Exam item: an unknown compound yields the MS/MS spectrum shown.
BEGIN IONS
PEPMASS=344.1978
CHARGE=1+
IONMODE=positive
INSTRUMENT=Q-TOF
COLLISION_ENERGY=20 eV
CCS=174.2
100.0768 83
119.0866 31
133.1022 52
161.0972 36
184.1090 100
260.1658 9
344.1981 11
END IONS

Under [M+H]+, neutral M equals 344.1978 - 1.0073 = 343.1905 Da.
Accurate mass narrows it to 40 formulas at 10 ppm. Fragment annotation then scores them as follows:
C12H25N9OS +0.7 ppm, 100%
C19H25N3O3 +2.7 ppm, 100%
C14H26ClN7O +5.2 ppm, 100%
C13H26N7O2P +5.7 ppm, 100%
C12H22FN9O2 +7.2 ppm, 100%
Parsimony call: C19H25N3O3 (+2.7 ppm, RDBE 9) beats C12H25N9OS, which covers the fragments equally but needs more heteroatom kinds.
Going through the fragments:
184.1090 C8H14N3O2+, loss of C11H12O
161.0972 C11H13O+, loss of C8H13N3O2
133.1022 C10H13+, loss of C9H13N3O3
119.0866 C9H11+, loss of C10H15N3O3
100.0768 C5H10NO+, loss of C14H16N2O2; methylene-morpholinium
Portions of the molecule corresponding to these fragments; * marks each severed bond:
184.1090 *N1CCOC(C)C1c1nc(C)no1
161.0972 *C(=O)CCc1cc(C)cc(C)c1
133.1022 *CCc1cc(C)cc(C)c1
119.0866 *Cc1cc(C)cc(C)c1
What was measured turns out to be c1(CCC(=O)N2CCOC(C)C2c2nc(C)no2)cc(C)cc(C)c1, i.e. C19H25N3O3.
